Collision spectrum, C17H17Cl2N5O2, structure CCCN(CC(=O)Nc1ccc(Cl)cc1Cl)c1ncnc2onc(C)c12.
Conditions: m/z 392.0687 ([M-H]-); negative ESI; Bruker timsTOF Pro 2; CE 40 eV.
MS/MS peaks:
Tall [above 30% of base peak]	159.9724 / 191.0935
Medium [5-30%]	119.0483 / 145.0155 / 146.0364 / 147.0311 / 147.0435 / 161.0463 / 164.0827 / 188.0343 / 188.0825
